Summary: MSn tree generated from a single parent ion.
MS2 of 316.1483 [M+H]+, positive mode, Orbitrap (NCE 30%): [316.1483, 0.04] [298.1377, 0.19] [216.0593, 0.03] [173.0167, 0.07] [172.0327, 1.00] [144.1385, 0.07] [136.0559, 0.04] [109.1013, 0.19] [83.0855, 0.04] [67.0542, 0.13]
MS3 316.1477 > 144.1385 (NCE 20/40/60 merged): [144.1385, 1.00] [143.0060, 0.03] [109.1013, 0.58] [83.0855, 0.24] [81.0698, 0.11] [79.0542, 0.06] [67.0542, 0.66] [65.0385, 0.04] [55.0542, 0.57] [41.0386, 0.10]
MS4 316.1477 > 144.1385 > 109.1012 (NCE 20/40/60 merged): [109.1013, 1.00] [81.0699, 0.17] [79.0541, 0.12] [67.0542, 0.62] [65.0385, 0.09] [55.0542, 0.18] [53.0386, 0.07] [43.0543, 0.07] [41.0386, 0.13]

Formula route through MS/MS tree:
C16H24ClFNO2+ -(C8H6ClFO)-> C8H18NO+ -(H5NO)-> C8H13+
FORMULA: C16H23ClFNO2
NAME: 2-{[2-(2-chloro-4-fluorophenyl)-2-hydroxyethyl]amino}-2-cyclohexylethan-1-ol
SMILES: OCC(NCC(O)c1ccc(F)cc1Cl)C1CCCCC1
